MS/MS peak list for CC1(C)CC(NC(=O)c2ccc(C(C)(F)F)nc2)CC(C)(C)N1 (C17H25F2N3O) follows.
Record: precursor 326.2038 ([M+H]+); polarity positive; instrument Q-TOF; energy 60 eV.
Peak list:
78.0345=13
81.0702=14
95.0295=6
115.0362=7
122.0409=15
142.0470=100
170.0421=58
